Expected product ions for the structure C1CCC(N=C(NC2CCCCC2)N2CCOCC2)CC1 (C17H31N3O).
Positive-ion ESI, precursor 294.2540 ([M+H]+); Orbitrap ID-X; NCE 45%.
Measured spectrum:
43.0290 92
55.0541 9 C4H7+
69.0444 2
83.0852 44 C6H11+
88.0754 59 C4H10NO+
113.0706 56 C5H9N2O+
125.1069 100 C7H13N2+
130.0972 13 C5H12N3O+
207.1853 6 C13H23N2+
212.1755 23 C11H22N3O+
294.2539 60 C17H32N3O+
